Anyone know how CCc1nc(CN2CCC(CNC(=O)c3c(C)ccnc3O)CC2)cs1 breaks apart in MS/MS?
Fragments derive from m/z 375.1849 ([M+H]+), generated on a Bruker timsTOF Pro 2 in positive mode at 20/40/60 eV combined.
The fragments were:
#mz Intensity label
70.996 9
96.081 5 C6H10N+
98.097 3 C6H12N+
126.038 46 C6H8NS+
136.040 17 C7H6NO2+
223.127 19 C12H19N2S+
240.154 4 C12H22N3S+
261.070 3
375.186 100 C19H27N4O2S+
